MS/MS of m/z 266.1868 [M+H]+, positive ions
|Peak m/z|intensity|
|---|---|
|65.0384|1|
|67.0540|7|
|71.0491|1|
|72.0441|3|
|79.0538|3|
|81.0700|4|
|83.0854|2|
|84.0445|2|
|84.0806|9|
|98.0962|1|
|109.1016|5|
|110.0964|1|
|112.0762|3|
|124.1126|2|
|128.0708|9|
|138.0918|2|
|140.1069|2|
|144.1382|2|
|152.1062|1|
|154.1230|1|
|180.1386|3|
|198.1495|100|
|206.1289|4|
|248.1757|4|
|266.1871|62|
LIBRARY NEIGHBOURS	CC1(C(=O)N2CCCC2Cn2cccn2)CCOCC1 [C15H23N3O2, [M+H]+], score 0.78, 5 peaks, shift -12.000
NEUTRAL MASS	265.1790
CANDIDATE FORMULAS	C7H23N9S (-0.7 ppm), C14H23N3O2 (+1.9 ppm), C12H28NO3P (-4.4 ppm), C13H28ClNO2 (-5.0 ppm), C7H20FN9O (+7.7 ppm); 7 CHNOPSFCl formulas within 10 ppm
FORMULA	C14H23N3O2
FRAGMENTS	198.1495 C11H20NO2+, 128.0708 C6H10NO2+, 109.1016 C8H13+, 84.0806 C5H10N+, 67.0540 C5H7+
SMILES	CC(O)CC1CCCCN1C(=O)CCn1ccnc1
INSTRUMENT	Bruker timsTOF Pro 2
COLLISION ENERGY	20/40/60 eV combined
CCS	164.3
